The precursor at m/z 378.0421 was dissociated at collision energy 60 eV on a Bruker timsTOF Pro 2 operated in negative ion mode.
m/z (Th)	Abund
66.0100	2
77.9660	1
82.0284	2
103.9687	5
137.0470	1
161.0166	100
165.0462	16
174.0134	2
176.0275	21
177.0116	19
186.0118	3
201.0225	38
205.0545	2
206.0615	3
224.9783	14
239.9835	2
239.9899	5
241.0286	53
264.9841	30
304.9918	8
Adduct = [M-H]-
Precursor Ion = C15H13ClN5O3S-
Fragments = 304.9918 C12H6ClN4O2S-; 239.9899 C10H7ClNO2S-; 224.9783 C10H6ClO2S-; 161.0166 C10H6Cl-
Formula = C15H14ClN5O3S
Smiles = CNC(=O)Cn1cnc(NS(=O)(=O)c2ccc(Cl)c3ccccc23)n1
Name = 2-[3-(4-chloronaphthalene-1-sulfonamido)-1H-1,2,4-triazol-1-yl]-N-methylacetamide
